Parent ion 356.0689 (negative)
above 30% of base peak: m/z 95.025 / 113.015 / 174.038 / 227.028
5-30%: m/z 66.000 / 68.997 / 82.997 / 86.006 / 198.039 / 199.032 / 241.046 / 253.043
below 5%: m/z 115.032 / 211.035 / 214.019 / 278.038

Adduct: [M-H]-
Formula: C15H14F3N3O2S
Fragments: 227.028 C12H7N2OS-, 174.038 C10H8NS-, 95.025 C4H3N2O-
Rdbe: 9
Smiles: FC(F)(F)CNC(=O)CNC(=O)c1ccc(-c2cccs2)nc1C
Instrument: Bruker timsTOF Pro 2
Collision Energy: 60 eV
Ccs: 183.5
